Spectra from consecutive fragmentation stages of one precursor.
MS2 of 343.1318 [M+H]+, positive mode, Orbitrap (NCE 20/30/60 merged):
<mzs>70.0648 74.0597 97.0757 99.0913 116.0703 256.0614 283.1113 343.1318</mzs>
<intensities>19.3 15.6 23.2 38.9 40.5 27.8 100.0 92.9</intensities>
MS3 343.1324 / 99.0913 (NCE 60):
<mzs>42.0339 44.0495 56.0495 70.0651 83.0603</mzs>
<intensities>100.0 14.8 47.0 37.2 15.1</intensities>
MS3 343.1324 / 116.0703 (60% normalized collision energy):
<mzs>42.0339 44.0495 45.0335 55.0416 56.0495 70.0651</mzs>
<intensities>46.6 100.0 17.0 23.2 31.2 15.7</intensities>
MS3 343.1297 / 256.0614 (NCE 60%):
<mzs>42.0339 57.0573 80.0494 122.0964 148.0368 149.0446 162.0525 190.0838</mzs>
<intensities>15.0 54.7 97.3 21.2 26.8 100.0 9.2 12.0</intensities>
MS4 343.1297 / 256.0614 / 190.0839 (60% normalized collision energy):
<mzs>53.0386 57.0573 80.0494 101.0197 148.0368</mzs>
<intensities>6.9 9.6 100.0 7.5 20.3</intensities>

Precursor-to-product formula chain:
C15H23N2O5S+, minus C10H12O5S gives C5H11N2+
C15H23N2O5S+, minus C10H13NO3S gives C5H10NO2+
Anyone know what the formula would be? C15H22N2O5S. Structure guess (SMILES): COc1ccc(C)cc1S(=O)(=O)N1CCN(CCC(=O)O)CC1.
